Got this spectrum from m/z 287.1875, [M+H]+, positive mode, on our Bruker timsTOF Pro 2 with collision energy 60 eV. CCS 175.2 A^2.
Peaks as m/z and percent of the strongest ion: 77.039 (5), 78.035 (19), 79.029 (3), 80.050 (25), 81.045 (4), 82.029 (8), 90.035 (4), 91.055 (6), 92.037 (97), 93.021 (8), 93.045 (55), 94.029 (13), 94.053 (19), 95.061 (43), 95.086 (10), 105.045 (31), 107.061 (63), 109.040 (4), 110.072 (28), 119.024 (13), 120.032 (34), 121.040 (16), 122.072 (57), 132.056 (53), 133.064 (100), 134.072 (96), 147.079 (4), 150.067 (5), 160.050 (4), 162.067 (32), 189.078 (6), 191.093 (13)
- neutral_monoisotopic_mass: 286.1794
- Which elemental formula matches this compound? C16H22N4O
- Fragment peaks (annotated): 191.093 C9H11N4O+; 162.067 C8H8N3O+; 134.072 C7H8N3+; 132.056 C7H6N3+; 95.086 C7H11+; 82.029 C4H4NO+; 80.050 C5H6N+; 78.035 C5H4N+
- Identify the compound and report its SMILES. Cc1nnc2ccc(C(=O)N(C)CC3CCCCC3)cn12
- Record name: N-(cyclohexylmethyl)-N,3-dimethyl-[1,2,4]triazolo[4,3-a]pyridine-6-carboxamide
